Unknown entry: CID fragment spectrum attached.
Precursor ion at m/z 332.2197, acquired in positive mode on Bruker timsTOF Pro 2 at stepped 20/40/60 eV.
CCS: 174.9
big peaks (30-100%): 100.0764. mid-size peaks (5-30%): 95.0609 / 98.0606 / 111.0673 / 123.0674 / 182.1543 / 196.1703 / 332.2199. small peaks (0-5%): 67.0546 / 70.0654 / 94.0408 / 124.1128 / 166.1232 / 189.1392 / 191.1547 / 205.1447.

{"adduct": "[M+H]+", "formula": "C16H25N7O", "groups": "tertiary amine; aniline nitrogen; morpholine", "name": "N-({1-[(morpholin-4-yl)methyl]cyclohexyl}methyl)-[1,2,3,4]tetrazolo[1,5-b]pyridazin-6-amine", "smiles": "C1CCC(CNc2ccc3nnnn3n2)(CN2CCOCC2)CC1"}
